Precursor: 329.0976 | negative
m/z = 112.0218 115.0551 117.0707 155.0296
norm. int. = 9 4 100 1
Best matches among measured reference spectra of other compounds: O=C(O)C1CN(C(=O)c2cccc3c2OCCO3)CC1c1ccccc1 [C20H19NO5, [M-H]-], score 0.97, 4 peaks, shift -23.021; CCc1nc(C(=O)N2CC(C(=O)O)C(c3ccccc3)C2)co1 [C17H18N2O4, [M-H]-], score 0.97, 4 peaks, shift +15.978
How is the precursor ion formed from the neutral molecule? [M-H]-
Mass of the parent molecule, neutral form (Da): 330.1038
Neutral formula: C17H18N2O3S
Formula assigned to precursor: C17H17N2O3S-
Q: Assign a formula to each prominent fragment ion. 117.0707 C9H9-, 115.0551 C9H7-, 112.0218 C5H6NS-
What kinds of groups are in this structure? carboxylic acid, amide, benzene ring, pyrrolidine, thiazole
Write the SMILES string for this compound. C1(C(=O)O)CN(C(=O)c2nc(C)sc2C)CC1c1ccccc1
MS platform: Bruker timsTOF Pro 2
Collision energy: 40 eV
Collision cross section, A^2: 183.8
